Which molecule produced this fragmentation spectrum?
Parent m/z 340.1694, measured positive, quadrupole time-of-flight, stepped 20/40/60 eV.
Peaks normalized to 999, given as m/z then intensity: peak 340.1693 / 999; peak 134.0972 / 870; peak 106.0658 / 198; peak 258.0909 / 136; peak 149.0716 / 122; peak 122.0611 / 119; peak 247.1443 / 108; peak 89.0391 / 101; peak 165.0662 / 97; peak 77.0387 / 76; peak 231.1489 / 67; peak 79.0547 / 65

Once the [M+H]+ adduct is accounted for, M = 340.1694 - 1.0073 = 339.1621 Da.
Accurate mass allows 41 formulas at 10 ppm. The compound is C16H25N3O3S (+1.4 ppm, 6 rings plus double bonds).
Given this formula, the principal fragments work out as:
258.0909 C10H16N3O3S+, loss of C6H10
231.1489 C14H19N2O+, loss of C2H7NO2S
149.0716 C8H9N2O+, loss of C8H17NO2S
122.0611 C7H8NO+, loss of C9H18N2O2S
106.0658 C7H8N+, loss of C9H18N2O3S
89.0391 C7H5+, loss of C9H21N3O3S
77.0387 C6H5+, loss of C10H21N3O3S; phenyl
In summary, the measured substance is CN(C)S(=O)(=O)c1ccc(CNC(=O)NC2CCCCC2)cc1, of composition C16H25N3O3S.
